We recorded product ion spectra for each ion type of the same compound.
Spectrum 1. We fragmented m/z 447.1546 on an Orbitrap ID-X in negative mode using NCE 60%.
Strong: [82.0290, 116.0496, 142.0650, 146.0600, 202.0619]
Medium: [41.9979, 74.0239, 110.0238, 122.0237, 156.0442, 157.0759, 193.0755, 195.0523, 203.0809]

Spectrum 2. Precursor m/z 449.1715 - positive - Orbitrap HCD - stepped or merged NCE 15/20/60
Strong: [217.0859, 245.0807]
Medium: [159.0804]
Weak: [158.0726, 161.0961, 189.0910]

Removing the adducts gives 448.1619 from 447.1546 as [M-H]-, 448.1642 from 449.1715 as [M+H]+.
Formula	C25H24N2O6
Fragments	from the [M+H]+ precursor, 245.0807 C14H13O4+; 217.0859 C13H13O3+; 189.0910 C12H13O2+; 159.0804 C11H11O+
Name	EiM07-29535
Smiles	COc1cc(C)cc2oc(=O)c(CC(=O)NC(Cc3c[nH]c4ccccc34)C(=O)O)c(C)c12
